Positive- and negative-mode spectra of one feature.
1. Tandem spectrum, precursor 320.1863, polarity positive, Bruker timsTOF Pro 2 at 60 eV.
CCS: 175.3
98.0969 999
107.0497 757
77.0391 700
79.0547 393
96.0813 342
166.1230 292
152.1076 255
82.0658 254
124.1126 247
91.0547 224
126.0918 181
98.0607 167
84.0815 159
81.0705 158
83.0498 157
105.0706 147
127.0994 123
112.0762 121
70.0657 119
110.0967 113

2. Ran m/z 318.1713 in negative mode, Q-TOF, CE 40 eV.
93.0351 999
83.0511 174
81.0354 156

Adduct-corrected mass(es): 319.1790 from 320.1863 as [M+H]+, 319.1786 from 318.1713 as [M-H]-.
What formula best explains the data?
C18H25NO4
Give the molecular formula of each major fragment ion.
from the [M+H]+ precursor, 107.0497 C7H7O+; 98.0969 C6H12N+; 96.0813 C6H10N+; 79.0547 C6H7+; 77.0391 C6H5+
Elucidated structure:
O=C(O)CCCCC(=O)N1CCCC(COc2ccccc2)C1
Identify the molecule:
6-oxo-6-[3-(phenoxymethyl)piperidin-1-yl]hexanoic acid
